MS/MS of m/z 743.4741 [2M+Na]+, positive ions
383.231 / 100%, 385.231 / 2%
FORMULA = C21H32N2O3
FRAGMENTS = 383.231 C21H32N2NaO3+
INSTRUMENT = Bruker timsTOF Pro 2
COLLISION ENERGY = 20/40/60 eV combined
CCS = 278.2
